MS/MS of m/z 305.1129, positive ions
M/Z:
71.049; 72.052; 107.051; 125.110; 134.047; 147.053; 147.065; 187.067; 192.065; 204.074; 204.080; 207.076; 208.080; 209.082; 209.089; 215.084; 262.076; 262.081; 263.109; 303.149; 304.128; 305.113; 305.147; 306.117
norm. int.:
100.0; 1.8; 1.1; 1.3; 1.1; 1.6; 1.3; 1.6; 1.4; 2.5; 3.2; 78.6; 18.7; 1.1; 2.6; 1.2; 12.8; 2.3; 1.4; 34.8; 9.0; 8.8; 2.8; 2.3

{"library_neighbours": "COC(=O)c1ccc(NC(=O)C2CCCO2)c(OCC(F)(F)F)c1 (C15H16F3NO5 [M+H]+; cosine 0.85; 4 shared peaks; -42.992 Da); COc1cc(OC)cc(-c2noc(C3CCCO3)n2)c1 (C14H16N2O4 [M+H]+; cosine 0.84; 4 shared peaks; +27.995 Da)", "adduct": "[M+H]+", "candidate_formulas": "C15H16N2O5 (-1.0 ppm), C21H14F2 (-2.4 ppm), C11H23F2O3PS (-5.7 ppm); 50 CHNOPSFCl formulas within 10 ppm", "formula": "C15H16N2O5", "groups": "ester, methoxy, benzene ring", "smiles": "COC(=O)COc1ccc(-c2noc(C3CCCO3)n2)cc1", "instrument": "Bruker timsTOF Pro 2", "collision_energy": "20 eV", "ccs": "177.4"}
